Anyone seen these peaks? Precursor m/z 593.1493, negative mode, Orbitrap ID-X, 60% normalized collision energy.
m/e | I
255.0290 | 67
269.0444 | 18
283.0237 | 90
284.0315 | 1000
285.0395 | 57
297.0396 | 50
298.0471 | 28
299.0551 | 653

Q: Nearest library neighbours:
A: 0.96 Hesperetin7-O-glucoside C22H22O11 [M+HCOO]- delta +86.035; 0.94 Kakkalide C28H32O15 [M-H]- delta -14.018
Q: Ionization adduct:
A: [M-H]-
Q: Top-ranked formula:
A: C27H30O15
Q: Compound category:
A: Flavonoids
Q: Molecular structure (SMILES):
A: COc1cc(-c2cc(=O)c3c(O)cc(OC4OC(CO)C(O)C(O)C4OC4OCC(O)(CO)C4O)cc3o2)ccc1O
Q: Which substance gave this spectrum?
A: 3'-Methoxyapiin
